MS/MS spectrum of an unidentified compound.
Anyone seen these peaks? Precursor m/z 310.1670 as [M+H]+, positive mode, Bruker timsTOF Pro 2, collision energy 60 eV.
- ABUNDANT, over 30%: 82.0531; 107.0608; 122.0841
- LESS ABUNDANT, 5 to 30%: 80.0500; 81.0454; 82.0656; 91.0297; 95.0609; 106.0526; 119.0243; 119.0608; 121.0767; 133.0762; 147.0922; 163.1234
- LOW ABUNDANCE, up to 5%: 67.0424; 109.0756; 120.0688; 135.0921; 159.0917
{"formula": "C17H19N5O", "smiles": "CC1(C)CN(C(=O)c2ccc(C#N)[nH]2)C1c1nccn1C1CC1"}
